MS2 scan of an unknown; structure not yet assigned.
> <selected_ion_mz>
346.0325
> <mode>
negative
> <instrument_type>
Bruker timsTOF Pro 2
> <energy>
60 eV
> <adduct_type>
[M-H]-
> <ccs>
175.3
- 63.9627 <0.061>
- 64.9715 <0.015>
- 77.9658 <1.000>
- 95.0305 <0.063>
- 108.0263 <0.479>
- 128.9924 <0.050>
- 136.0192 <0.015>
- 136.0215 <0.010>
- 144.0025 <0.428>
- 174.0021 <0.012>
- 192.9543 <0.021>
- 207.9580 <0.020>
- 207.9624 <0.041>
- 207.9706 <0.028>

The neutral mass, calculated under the [M-H]- assumption, is 346.0325 + 1.0073 = 347.0398 Da.
Elemental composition C14H15ClFNO4S (+1.0 ppm, RDBE 7), picked from 110 formulas within 10 ppm.
The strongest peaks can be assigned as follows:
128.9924 C6H3ClF-, loss of C8H11NO4S
95.0305 C6H4F-, loss of C8H10ClNO4S
77.9658 NO2S-, loss of C14H14ClFO2
63.9627 O2S-, loss of C14H14ClFNO2
Which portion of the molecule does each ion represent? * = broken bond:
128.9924 *c1cc(F)ccc1Cl
95.0305 *c1ccc(F)cc1*
Match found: C14H15ClFNO4S / O=C(O)C1CC12CCN(S(=O)(=O)c1cc(F)ccc1Cl)CC2
